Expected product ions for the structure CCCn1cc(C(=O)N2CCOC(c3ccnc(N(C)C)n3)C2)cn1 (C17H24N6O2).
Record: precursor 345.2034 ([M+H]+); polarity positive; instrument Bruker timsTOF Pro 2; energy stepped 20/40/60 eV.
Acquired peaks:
{"ions": [[95.0246, 75, "C4H3N2O+"], [124.0872, 3, "C6H10N3+"], [137.0714, 96, "C7H9N2O+"], [138.0692, 15], [166.0982, 29, "C8H12N3O+"], [180.1139, 100, "C9H14N3O+"], [235.1195, 3, "C11H15N4O2+"], [345.2037, 75, "C17H25N6O2+"]]}
CCS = 187.7
